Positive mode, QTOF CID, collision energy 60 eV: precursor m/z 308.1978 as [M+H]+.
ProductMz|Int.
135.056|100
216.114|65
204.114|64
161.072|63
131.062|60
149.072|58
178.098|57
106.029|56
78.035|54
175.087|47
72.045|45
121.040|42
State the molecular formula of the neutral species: C16H25N3O3. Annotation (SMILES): c1(C(=O)N(C)C)ccc(N2CC(COC)OC(C)(C)C2)nc1. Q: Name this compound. 6-[6-(methoxymethyl)-2,2-dimethylmorpholin-4-yl]-N,N-dimethylpyridine-3-carboxamide.
